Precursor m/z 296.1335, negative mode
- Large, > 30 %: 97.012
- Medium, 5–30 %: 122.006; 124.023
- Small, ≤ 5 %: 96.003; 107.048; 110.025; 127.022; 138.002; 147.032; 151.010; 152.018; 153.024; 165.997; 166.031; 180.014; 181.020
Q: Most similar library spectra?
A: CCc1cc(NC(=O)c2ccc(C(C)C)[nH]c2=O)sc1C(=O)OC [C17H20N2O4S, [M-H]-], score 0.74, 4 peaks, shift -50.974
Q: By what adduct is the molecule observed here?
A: [M-H]-
Q: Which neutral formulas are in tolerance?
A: C13H17F2N5O (+2.2 ppm), C15H23NO3S (+3.1 ppm), C16H16FN5 (+6.1 ppm), C14H26Cl2FN (-6.2 ppm), C12H21F2NO5 (+6.7 ppm); 20 CHNOPSFCl formulas within 10 ppm
Q: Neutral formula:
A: C15H23NO3S
Q: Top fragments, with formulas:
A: 151.010 C7H5NOS-; 124.023 C6H6NS-; 122.006 C6H4NS-; 97.012 C5H5S-; 96.003 C5H4S-
Q: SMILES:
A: Cc1cscc1C(=O)NC1(CO)CC(OCC)C1(C)C
Q: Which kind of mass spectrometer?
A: Bruker timsTOF Pro 2
Q: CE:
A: 60 eV
